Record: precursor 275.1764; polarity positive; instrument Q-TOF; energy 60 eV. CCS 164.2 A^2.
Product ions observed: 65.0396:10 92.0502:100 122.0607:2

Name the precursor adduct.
[M+H]+
Which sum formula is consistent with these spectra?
C16H22N2O2
What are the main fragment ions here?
92.0502 C6H6N+, 65.0396 C5H5+
Ring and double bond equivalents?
7
Assigned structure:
COc1cc(C)cnc1C(=O)N1CC(C)(C)C1C1CC1
